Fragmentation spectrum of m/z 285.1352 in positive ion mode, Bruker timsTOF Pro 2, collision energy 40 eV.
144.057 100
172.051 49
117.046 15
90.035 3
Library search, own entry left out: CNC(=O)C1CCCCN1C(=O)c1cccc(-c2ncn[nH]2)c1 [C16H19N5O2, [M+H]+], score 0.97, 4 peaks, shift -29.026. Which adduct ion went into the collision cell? [M+H]+. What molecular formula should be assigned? C15H16N4O2. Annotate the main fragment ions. 172.051 C9H6N3O+, 144.057 C8H6N3+, 90.035 C6H4N+. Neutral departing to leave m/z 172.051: C6H11NO. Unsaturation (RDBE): 10. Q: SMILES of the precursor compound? O=C(c1cccc(-c2ncn[nH]2)c1)N1CCOCC12CC2.
